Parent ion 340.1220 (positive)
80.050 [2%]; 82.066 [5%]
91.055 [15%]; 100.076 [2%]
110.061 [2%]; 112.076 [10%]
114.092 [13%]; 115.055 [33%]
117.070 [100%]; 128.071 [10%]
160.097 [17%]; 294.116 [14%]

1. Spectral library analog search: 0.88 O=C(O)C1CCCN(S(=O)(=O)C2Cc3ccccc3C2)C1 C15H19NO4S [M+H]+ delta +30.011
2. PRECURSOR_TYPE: [M+H]+
3. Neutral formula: C16H21NO5S
4. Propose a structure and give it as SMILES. COC1(C(=O)O)CCCN(S(=O)(=O)C2Cc3ccccc3C2)C1
5. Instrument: Bruker timsTOF Pro 2
6. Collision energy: 20/40/60 eV combined
7. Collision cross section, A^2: 167.6
